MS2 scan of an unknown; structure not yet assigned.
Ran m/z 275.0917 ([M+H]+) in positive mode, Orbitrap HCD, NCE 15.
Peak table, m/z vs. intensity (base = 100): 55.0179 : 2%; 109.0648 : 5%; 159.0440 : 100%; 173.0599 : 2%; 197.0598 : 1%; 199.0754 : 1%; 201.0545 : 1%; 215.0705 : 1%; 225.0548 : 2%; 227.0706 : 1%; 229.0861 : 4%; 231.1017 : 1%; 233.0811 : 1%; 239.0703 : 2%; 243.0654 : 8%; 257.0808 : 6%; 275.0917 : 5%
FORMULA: C15H14O5
NP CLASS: Shikimates and Phenylpropanoids / Styrylpyrones
SMILES: COC1=CC(=O)OC(C=Cc2ccc3c(c2)OCO3)C1
NAME: Methysticin
